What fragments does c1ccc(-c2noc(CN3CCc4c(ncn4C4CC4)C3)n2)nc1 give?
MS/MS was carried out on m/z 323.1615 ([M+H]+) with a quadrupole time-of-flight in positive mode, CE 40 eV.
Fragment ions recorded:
MZ  Intensity
176.1188  100.0
135.0921  79.8
147.0922  10.8
149.1076  10.6
120.0559  2.5
